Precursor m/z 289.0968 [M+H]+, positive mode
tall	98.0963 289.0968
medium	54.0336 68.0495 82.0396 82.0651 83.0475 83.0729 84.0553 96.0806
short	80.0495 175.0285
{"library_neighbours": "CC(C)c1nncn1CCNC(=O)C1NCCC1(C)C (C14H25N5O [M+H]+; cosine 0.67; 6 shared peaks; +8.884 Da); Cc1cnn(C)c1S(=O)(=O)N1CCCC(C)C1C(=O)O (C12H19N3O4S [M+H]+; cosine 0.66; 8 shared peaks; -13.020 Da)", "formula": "C10H16N4O4S", "smiles": "Cn1nncc1S(=O)(=O)N1CCC(C)(C)C1C(=O)O", "instrument": "Orbitrap ID-X, MSn scans merged into one pseudo-MS2", "collision_energy": "merged NCE 20/40/45/60"}
